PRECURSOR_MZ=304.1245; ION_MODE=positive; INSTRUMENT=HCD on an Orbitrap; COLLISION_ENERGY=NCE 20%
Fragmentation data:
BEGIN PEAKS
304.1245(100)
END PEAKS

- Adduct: [M+H]+
- Determine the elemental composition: C19H14FN3
